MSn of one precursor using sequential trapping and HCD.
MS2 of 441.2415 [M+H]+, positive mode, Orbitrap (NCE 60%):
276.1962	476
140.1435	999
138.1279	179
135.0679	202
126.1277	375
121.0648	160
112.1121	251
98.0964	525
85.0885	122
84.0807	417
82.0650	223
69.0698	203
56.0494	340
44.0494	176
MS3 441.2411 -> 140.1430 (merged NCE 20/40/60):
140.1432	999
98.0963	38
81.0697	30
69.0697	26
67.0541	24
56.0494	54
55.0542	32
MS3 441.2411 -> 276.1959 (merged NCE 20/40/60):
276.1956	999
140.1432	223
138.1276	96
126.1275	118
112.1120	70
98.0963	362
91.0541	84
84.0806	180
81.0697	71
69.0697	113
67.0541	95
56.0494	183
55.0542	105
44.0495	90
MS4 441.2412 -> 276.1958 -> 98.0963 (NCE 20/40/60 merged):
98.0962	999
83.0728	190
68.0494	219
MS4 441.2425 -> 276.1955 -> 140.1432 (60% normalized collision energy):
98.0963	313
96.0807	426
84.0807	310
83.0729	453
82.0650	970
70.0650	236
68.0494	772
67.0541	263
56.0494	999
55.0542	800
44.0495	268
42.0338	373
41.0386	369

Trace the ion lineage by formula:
C22H37N2O5S+ -(C13H19NO5S)-> C9H18N+
C22H37N2O5S+ -(C5H11NO3S)-> C17H26NO2+ -(C11H14O2)-> C6H12N+
C22H37N2O5S+ -(C5H11NO3S)-> C17H26NO2+ -(C8H8O2)-> C9H18N+
Formula: C22H36N2O5S
Class: Carboxylic acids and derivatives / Amino acids, peptides, and analogues
Name: tirofiban
Smiles: CCCCS(=O)(=O)NC(Cc1ccc(OCCCCC2CCNCC2)cc1)C(=O)O
